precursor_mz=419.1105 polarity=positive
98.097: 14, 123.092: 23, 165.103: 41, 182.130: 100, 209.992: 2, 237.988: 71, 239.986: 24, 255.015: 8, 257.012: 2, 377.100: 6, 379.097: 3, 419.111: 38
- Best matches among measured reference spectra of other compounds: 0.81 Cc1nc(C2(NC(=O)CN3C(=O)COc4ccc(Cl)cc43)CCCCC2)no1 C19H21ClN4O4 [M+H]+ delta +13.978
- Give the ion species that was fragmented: [M+H]+
- Mass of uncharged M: 418.1020
- Which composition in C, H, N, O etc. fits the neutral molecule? C17H18ClF3N4O3
- Which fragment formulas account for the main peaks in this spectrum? 377.100 C15H17ClF3N4O2+, 255.015 C8H7ClF3N2O2+, 237.988 C8H4ClF3NO2+, 123.092 C7H11N2+, 98.097 C6H12N+
- Structure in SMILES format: Cc1nc(C2(NC(=O)Cn3cc(C(F)(F)F)cc(Cl)c3=O)CCCCC2)no1
- Instrument: Bruker timsTOF Pro 2
- Collision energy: 20 eV
- CCS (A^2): 188.8
